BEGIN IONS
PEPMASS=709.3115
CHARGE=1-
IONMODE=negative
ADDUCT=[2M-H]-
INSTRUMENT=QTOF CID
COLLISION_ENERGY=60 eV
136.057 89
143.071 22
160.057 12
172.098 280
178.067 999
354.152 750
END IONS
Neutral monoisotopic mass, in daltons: 355.1595. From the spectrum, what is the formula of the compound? C18H23F2NO4. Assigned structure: O=C(CCCc1c(F)cccc1F)NCC(C(=O)O)C1CCOCC1.
